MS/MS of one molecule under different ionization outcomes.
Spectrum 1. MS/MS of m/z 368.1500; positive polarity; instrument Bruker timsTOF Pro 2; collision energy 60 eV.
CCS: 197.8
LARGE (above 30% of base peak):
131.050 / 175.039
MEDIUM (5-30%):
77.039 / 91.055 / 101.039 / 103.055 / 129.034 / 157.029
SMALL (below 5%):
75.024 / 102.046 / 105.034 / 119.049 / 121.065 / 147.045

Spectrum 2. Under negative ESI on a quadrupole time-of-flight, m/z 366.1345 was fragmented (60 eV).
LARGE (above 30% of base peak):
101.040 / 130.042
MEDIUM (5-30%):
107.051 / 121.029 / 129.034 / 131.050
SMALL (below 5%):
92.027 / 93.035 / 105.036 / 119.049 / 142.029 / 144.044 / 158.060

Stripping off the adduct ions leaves 367.1427 from 368.1500 as [M+H]+, 367.1418 from 366.1345 as [M-H]-.
1. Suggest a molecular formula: C21H21NO5
2. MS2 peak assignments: from the [M-H]- precursor, 131.050 C9H7O-, 130.042 C9H6O-, 121.029 C7H5O2-, 107.051 C7H7O-, 101.040 C8H5-
3. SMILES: o1c(C(=O)O)cc2cc(CN3CCOC(c4cccc(OC)c4)C3)ccc12
4. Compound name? 5-{[2-(3-methoxyphenyl)morpholin-4-yl]methyl}-1-benzofuran-2-carboxylic acid
